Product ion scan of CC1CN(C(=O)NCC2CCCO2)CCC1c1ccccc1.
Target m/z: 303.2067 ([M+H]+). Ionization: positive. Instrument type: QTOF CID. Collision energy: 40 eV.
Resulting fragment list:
INTENSE (>30%): [91.0546, 117.0703]
MODERATE (5-30%): [115.0548, 129.0701, 157.1013, 159.1173, 202.1228]
FAINT (<5%): [105.0703, 131.0859, 142.0775, 174.1286, 176.1435]
